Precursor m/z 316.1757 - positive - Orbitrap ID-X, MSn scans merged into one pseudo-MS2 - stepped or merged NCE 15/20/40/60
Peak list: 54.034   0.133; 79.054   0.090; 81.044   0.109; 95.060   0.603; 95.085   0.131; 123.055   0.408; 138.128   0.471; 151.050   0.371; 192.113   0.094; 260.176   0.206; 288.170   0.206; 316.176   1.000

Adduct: [M+H]+
Neutral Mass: 315.1695
Candidate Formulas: C13H27F2NO3S (+1.4 ppm), C12H26FNO7 (-2.9 ppm), C16H21N5O2 (-3.5 ppm), C9H26N5O5P (+4.0 ppm), C8H23ClFN9O (-4.4 ppm); 13 CHNOPSFCl formulas within 5 ppm
Formula: C16H21N5O2
Fragments: 138.128 C9H16N+, 95.085 C7H11+, 79.054 C6H7+, 54.034 C3H4N+
Smiles: Cc1cn2nnc(C(=O)N3CCCC3C3CCCC3)c2c(=O)[nH]1
